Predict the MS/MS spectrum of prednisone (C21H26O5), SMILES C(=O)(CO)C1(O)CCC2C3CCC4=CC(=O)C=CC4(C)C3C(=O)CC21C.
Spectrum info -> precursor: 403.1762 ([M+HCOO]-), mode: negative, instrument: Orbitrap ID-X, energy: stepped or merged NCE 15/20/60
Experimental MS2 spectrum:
327.159 (100), 299.164 (20), 123.045 (19), 149.060 (18), 137.060 (10), 136.052 (8), 285.149 (6), 151.076 (5)
